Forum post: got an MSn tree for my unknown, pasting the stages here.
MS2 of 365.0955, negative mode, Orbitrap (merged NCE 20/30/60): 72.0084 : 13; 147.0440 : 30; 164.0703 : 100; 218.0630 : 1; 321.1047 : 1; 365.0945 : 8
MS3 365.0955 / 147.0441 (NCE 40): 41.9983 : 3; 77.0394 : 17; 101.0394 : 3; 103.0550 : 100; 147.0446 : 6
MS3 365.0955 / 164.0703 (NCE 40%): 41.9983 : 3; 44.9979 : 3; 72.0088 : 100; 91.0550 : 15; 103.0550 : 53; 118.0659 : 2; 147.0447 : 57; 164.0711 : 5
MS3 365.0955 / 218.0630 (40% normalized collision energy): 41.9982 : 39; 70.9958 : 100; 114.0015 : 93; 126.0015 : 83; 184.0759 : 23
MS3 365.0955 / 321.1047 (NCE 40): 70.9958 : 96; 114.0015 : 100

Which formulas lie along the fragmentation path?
C20H17N2O3S-, minus C11H10N2OS gives C9H7O2-
C20H17N2O3S-, minus CO2 gives C19H17N2OS-
Which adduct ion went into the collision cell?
[M-H]-
MolecularFormula:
C20H18N2O3S
Output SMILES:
O=C(Cc1csc(-c2ccccc2)n1)NC(Cc1ccccc1)C(=O)O
